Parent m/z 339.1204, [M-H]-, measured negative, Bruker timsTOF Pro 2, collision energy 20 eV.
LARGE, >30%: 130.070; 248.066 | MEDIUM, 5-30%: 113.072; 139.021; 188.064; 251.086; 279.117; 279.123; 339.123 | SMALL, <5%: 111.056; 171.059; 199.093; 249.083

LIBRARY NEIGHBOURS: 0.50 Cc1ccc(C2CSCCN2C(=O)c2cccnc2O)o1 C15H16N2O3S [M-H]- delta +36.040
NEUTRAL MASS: 340.1279
CANDIDATE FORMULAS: C16H24N2O2S2 (-0.7 ppm), C14H25ClO7 (-3.5 ppm), C12H24N2O7S (-8.1 ppm); 68 CHNOPSFCl formulas within 10 ppm
FORMULA: C16H24N2O2S2
FRAGMENTS: 279.117 C14H19N2O2S-; 251.086 C12H15N2O2S-; 248.066 C9H16N2O2S2-; 130.070 C6H12NS-; 113.072 C5H9N2O-
SMILES: CC1(C)CN(C(=O)NCCS(=O)Cc2ccccc2)CCS1
